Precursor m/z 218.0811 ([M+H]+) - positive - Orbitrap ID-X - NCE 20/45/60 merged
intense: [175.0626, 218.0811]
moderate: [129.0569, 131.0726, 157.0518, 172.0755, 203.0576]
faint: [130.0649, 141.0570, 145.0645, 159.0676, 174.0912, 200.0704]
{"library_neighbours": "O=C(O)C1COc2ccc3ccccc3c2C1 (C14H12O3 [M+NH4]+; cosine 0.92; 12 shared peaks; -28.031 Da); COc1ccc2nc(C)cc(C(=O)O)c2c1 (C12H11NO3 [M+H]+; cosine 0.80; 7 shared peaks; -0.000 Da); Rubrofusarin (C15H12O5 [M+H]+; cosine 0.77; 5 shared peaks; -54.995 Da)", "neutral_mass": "217.0739", "candidate_formulas": "C12H11NO3 (-0.3 ppm), C10H13F2NS (+0.7 ppm), C7H12ClN5O (+3.6 ppm), C6H12N5O2P (+4.4 ppm), C7H14F3NOS (-4.6 ppm)", "formula": "C12H11NO3", "precursor_ion": "C12H12NO3+", "fragments": "203.0576 C11H9NO3+, 175.0626 C10H9NO2+, 172.0755 C11H10NO+, 131.0726 C9H9N+, 129.0569 C9H7N+", "smiles": "COc1ccc2cc(C(=O)O)c(C)nc2c1", "name": "7-methoxy-2-methylquinoline-3-carboxylic acid"}
